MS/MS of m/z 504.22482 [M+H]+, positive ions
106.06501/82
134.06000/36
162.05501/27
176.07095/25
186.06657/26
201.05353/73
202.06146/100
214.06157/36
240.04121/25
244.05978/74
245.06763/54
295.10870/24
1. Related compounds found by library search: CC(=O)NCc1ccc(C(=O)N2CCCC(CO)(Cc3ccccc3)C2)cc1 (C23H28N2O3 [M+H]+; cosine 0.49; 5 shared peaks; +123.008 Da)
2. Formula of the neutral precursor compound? C27H29N5O5
3. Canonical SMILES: CCCn1c(=O)c2[nH]c(-c3ccc(OCC(=O)Nc4ccc(C(C)=O)cc4)cc3)nc2n(CCC)c1=O
4. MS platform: Orbitrap ID-X
5. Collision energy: 60% (normalized)
